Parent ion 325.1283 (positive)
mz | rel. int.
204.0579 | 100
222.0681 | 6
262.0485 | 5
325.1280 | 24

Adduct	[M+H]+
Neutral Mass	324.1198
Formula	C15H15F3N4O
Rdbe	9
Smiles	Cc1nc(C(=O)N(CC(F)F)C2CC2)nn1-c1ccc(F)cc1
Instrument	Bruker timsTOF Pro 2
Collision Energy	20 eV
